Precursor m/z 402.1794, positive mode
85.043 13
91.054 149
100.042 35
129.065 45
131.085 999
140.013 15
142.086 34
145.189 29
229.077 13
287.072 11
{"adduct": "[M+Na]+", "formula": "C22H25N3O3", "fragments": "131.085 C10H11+; 91.054 C7H7+", "smiles": "CCCN(C(=O)CCc1nc(-c2ccoc2)no1)C1CCc2ccccc2C1", "name": "3-[3-(furan-3-yl)-1,2,4-oxadiazol-5-yl]-N-propyl-N-(1,2,3,4-tetrahydronaphthalen-2-yl)propanamide", "instrument": "Bruker timsTOF Pro 2", "collision_energy": "60 eV", "ccs": "186.8"}
